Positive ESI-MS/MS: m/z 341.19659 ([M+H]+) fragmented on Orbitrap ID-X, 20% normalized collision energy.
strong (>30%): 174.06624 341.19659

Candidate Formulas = C19H24N4O2 (-1.8 ppm), C12H29FN6S2 (+4.1 ppm), C13H29ClN4O4 (+4.6 ppm); 19 CHNOPSFCl formulas within 5 ppm
Formula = C19H24N4O2
Fragments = 174.06624 C9H8N3O+
Groups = urea; pyridine; imidazole
Smiles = Cc1cc(NC(=O)NC2C3CCOC3C23CCCC3)cn2ccnc12
